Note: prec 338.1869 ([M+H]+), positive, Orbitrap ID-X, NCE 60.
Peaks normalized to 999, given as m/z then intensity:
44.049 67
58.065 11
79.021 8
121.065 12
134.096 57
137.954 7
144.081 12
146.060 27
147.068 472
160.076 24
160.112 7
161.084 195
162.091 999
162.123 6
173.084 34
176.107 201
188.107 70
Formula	C20H23N3O2
Class	Organoheterocyclic compounds > Indoles and derivatives > Pyrroloindoles
Name	Phenserine
Smiles	CN1CCC2(C)c3cc(OC(=O)Nc4ccccc4)ccc3N(C)C12
